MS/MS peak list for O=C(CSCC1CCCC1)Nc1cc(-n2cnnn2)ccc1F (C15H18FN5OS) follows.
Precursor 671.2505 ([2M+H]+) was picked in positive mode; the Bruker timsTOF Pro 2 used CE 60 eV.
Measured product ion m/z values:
+++, over 30%: m/z 152.0624 / 336.1294 [C15H19FN5OS+]
++, 5 to 30%: m/z 81.0703 [C6H9+] / 132.0551
+, up to 5%: m/z 192.0587 / 208.0282
Collision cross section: 270.3
